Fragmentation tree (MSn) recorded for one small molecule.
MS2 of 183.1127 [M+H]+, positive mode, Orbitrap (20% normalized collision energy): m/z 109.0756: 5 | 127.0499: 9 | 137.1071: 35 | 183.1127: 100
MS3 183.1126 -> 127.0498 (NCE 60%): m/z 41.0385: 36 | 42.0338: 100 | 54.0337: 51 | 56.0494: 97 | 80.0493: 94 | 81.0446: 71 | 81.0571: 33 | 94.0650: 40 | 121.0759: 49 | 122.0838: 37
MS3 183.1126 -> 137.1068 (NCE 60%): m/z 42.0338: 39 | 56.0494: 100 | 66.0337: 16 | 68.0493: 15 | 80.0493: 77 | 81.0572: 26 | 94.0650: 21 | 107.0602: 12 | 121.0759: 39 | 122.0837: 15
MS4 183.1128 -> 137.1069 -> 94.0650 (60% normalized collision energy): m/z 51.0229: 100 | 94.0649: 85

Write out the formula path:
C9H15N2O2+ -(C4H8)-> C5H7N2O2+
C9H15N2O2+ -(CH2O2)-> C8H13N2+ -(C2H5N)-> C6H8N+
1. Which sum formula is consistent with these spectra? C9H14N2O2
2. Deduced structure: Cc1nn(C)c(C)c1C(C)C(=O)O
